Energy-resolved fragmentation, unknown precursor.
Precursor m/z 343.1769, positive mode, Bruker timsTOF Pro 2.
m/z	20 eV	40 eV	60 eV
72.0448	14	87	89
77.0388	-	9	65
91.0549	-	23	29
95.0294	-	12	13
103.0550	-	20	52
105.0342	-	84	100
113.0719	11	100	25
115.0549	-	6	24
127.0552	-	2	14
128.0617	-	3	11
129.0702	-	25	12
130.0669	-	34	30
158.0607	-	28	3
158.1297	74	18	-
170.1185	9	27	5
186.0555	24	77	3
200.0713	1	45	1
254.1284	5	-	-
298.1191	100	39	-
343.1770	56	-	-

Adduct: [M+H]+
What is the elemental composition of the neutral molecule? C18H22N4O3
Candidate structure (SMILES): CN(C)C(=O)N1CCN(C(=O)Cc2cc(-c3ccccc3)on2)CC1
Record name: N,N-dimethyl-4-[2-(5-phenyl-1,2-oxazol-3-yl)acetyl]piperazine-1-carboxamide
